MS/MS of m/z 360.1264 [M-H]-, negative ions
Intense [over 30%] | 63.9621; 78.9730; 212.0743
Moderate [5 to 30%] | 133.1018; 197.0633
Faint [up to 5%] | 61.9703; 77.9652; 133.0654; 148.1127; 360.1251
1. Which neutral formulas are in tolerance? C20H16FN5O (-0.6 ppm), C19H23NO4S (-3.1 ppm), C10H25FN5O4PS (-3.4 ppm), C16H25Cl2N3O2 (+3.6 ppm), C9H18F3N7O5 (+4.2 ppm); 41 CHNOPSFCl formulas within 5 ppm
2. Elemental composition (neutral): C19H23NO4S
3. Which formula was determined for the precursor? C19H22NO4S-
4. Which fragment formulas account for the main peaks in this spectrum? 212.0743 C10H14NO2S-; 197.0633 C10H13O2S-; 133.1018 C10H13-; 133.0654 C9H9O-; 78.9730 HNO2S-; 63.9621 O2S-; 61.9703 NOS-
5. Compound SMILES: Cc1cc(C)c(C)c(S(=O)(=O)NC(Cc2ccccc2)C(=O)O)c1C
6. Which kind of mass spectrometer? Orbitrap ID-X, MSn scans merged into one pseudo-MS2
7. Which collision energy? stepped or merged NCE 20/30/40/60
